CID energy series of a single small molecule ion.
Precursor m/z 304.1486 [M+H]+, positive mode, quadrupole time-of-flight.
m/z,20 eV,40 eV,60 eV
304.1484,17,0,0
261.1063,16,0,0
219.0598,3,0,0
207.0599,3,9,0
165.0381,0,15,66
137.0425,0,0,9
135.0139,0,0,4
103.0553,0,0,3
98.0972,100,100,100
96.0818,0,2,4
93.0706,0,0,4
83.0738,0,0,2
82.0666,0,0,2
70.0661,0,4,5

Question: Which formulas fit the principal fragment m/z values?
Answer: 261.1063 C14H17N2OS+, 98.0972 C6H12N+
Question: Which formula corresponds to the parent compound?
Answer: C16H21N3OS
Question: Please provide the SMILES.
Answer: CN(Cc1nnc(-c2cc3c(s2)CCCC3)o1)CC1CC1
